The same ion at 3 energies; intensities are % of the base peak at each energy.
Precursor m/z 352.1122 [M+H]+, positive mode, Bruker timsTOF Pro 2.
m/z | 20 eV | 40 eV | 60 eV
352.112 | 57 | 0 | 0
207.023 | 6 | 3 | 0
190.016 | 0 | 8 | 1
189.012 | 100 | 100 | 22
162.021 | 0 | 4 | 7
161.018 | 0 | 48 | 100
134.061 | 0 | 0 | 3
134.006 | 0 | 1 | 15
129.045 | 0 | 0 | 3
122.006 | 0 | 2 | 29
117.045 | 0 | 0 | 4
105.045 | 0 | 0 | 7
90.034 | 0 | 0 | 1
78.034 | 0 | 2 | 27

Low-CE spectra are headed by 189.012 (C9H5N2OS+); high-CE spectra are headed by 161.018 (C8H5N2S+).
FRAGMENTS: 189.012 C9H5N2OS+; 161.018 C8H5N2S+; 78.034 C5H4N+
FORMULA: C19H17N3O2S
NAME: 2,6-dimethyl-4-[2-(pyridin-2-yl)-1,3-thiazole-4-carbonyl]-3,4-dihydro-2H-1,4-benzoxazine
SMILES: Cc1ccc2c(c1)N(C(=O)c1csc(-c3ccccn3)n1)CC(C)O2
